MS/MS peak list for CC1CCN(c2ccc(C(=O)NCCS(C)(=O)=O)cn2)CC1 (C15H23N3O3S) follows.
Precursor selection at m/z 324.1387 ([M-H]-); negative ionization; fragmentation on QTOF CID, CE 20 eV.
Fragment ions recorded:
324.1397 / 0.89
218.1288 / 0.05
93.0040 / 0.11
78.9866 / 1.00
63.9624 / 0.07
CCS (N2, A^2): 187.5
